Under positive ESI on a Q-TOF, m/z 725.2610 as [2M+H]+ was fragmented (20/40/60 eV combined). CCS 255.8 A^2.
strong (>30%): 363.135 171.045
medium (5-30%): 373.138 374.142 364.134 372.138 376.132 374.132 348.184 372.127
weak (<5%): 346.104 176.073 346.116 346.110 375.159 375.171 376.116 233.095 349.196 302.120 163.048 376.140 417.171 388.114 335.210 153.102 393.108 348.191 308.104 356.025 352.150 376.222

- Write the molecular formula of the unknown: C21H18N2O4
- Deduced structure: c1ccc(N2CCOC2=O)cc1CNC(=O)c1cc2ccccc2cc1O
